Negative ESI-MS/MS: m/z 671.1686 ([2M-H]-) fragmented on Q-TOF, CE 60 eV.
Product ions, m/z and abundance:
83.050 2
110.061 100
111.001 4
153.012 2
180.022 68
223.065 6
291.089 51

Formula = C16H17ClN2O4
Precursor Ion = C32H33Cl2N4O8-
Fragments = 223.065 C11H12ClN2O-; 180.022 C9H7ClNO-; 111.001 C6H4Cl-; 110.061 C6H8NO-
Rdbe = 9
Smiles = O=C(c1ccc(Cl)cc1)N1CCN(C(=O)C2(C(=O)O)CC2)CC1
